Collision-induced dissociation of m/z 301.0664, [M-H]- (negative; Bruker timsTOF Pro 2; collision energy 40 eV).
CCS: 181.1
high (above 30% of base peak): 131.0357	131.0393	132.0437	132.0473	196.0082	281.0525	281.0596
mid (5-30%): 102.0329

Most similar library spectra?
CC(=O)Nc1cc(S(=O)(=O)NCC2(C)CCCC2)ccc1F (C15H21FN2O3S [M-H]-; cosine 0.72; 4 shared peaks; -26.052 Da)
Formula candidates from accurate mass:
C12H15FN2O4S (+0.1 ppm), C15H12ClFN4 (+0.7 ppm), C8H14N8OS2 (+1.6 ppm), C17H12F2O3 (-5.9 ppm), C12H12F2N2O5 (+7.4 ppm); 62 CHNOPSFCl formulas within 10 ppm
Assigned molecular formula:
C12H15FN2O4S
Structure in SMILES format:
CC(=O)Nc1cc(S(=O)(=O)NC2CCOC2)ccc1F
